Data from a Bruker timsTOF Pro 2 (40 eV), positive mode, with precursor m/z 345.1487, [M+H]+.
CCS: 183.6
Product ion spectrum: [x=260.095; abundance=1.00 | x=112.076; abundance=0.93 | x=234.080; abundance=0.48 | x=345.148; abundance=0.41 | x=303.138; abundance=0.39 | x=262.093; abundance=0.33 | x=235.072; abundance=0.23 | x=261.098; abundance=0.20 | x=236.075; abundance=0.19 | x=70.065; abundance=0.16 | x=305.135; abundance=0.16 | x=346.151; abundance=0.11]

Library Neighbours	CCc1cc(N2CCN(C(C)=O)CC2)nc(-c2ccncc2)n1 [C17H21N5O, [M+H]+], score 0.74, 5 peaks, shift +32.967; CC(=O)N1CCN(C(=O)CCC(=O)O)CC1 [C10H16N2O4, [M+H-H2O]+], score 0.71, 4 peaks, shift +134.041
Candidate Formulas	C15H30ClFOS2 (+1.0 ppm), C18H23F3OS (-2.2 ppm), C18H21ClN4O (+3.0 ppm), C11H23F2N4O4P (-3.1 ppm); 70 CHNOPSFCl formulas within 10 ppm
Formula	C18H21ClN4O
Smiles	CC(=O)N1CCN(c2nc(-c3ccccc3Cl)nc(C)c2C)CC1
